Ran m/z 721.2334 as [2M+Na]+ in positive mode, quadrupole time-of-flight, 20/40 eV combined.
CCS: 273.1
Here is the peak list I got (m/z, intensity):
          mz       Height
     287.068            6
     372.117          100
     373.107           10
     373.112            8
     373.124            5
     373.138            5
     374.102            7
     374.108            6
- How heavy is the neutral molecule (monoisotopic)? 349.1209
- Which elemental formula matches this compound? C15H19N5O3S
